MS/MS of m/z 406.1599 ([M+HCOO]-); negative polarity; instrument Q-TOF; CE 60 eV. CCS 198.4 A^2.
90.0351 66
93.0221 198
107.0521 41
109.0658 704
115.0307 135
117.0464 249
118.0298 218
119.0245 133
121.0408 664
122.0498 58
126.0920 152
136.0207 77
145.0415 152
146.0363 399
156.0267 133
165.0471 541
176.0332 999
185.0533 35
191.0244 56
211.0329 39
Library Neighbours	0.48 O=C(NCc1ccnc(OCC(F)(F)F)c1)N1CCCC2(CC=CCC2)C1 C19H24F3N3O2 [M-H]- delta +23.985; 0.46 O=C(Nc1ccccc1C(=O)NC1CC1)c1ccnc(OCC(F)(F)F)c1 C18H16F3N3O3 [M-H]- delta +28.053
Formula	C16H22F3N3O3
Fragments	176.0332 C7H5F3NO-; 165.0471 C8H6FN2O-; 146.0363 C7H4N3O-; 126.0920 C7H12NO-; 121.0408 C6H5N2O-; 118.0298 C7H4NO-; 109.0658 C7H9O-; 93.0221 C5H3NO-
Smiles	O=C(NCc1ccnc(OCC(F)(F)F)c1)NC1CCCCC1CO
